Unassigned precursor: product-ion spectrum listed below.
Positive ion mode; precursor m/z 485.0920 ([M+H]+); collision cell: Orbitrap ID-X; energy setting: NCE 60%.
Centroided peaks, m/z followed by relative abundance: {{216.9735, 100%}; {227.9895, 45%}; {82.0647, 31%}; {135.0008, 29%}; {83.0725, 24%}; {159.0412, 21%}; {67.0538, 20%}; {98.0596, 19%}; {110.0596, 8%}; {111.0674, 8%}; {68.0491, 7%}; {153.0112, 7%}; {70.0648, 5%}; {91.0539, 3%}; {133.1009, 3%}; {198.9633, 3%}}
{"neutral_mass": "484.0851", "precursor_ion": "C20H20F3N4O3S2+", "fragments": "227.9895 C7H6N3O2S2+; 135.0008 C6H3N2S+; 82.0647 C5H8N+", "diagnostic_ions": "91.0539 = benzyl/tropylium", "formula": "C20H19F3N4O3S2", "rdbe": "12", "groups": "amide; sulfonamide; benzene ring; piperidine; trifluoromethyl", "smiles": "O=C(NCc1cccc(C(F)(F)F)c1)C1CCN(S(=O)(=O)c2cccc3nsnc23)CC1"}
